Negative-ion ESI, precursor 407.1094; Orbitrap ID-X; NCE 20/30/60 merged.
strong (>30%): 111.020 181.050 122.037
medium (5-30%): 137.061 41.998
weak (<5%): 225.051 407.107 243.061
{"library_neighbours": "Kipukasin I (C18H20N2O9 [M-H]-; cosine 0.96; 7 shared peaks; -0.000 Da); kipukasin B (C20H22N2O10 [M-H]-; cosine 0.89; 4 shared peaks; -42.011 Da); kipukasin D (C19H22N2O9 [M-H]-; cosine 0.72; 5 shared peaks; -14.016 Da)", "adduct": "[M-H]-", "candidate_formulas": "C18H20N2O9 (-0.5 ppm), C25H19F3S (+1.8 ppm), C19H24N2O4S2 (-2.6 ppm); 105 CHNOPSFCl formulas within 5 ppm", "formula": "C18H20N2O9", "precursor_ion": "C18H19N2O9-", "fragments": "181.050 C9H9O4-, 122.037 C7H6O2-, 111.020 C4H3N2O2-", "class": "Nucleosides, nucleotides, and analogues / Pyrimidine nucleosides", "np_class": "Carbohydrates; Nucleosides", "smiles": "COc1cc(O)cc(C)c1C(=O)OC1C(O)C(CO)OC1n1ccc(=O)[nH]c1=O", "name": "Kipukasin H", "reported_from": "Aspergillus versicolor"}
